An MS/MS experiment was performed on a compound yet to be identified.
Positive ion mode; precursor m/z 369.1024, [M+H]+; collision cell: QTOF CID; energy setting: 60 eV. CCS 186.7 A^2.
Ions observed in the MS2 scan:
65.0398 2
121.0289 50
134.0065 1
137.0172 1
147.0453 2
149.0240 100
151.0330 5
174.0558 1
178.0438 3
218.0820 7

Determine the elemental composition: C18H16N4O3S. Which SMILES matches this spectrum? O=C(c1ccc2c(c1)OCO2)N1CCN(c2ncnc3ccsc23)CC1.
